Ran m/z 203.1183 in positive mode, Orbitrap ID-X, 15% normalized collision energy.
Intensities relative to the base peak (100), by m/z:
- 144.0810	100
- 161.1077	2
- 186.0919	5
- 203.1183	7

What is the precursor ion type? [M+H]+
Formula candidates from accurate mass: C12H14N2O (+2.0 ppm), C9H15FN2O2 (-3.6 ppm)
Based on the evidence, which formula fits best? C12H14N2O
Which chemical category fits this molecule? Organoheterocyclic compounds > Indoles and derivatives > Indoles
Natural-product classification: Alkaloids / Tryptophan alkaloids / Simple indole alkaloids
Title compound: N-Acetyltryptamine
SMILES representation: c1cccc2[nH]cc(CCNC(C)=O)c12
